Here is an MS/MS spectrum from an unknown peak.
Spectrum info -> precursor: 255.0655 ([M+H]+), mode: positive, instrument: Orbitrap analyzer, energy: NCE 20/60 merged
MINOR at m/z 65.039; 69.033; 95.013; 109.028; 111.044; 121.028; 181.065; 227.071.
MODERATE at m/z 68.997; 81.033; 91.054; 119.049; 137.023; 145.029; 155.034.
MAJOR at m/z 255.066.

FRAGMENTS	145.029 C9H5O2+, 119.049 C8H7O+, 65.039 C5H5+
FORMULA	C15H10O4
CLASS	Phenylpropanoids and polyketides > Flavonoids > Flavones
GROUPS	phenol; benzene ring
NAME	7,4'-Dihydroxyflavone
SMILES	O=c1cc(-c2ccc(O)cc2)oc2cc(O)ccc12
